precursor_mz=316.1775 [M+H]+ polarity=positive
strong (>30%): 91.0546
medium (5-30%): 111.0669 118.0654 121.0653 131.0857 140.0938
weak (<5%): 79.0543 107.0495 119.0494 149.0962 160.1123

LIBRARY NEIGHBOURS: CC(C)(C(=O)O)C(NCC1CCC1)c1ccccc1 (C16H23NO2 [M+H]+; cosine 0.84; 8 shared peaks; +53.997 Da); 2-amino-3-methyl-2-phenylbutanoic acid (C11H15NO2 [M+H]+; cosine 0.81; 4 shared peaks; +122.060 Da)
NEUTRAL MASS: 315.1695
FORMULA: C16H21N5O2
FRAGMENTS: 149.0962 C10H13O+; 140.0938 C5H10N5+; 131.0857 C10H11+; 118.0654 C8H8N+; 111.0669 C4H7N4+; 91.0546 C7H7+
DIAGNOSTIC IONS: 91.0546 = benzyl/tropylium
SMILES: CC(C)(C(=O)O)C(NCc1nnnn1C1CC1)c1ccccc1
INSTRUMENT: Bruker timsTOF Pro 2
COLLISION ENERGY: 40 eV
CCS: 173.1
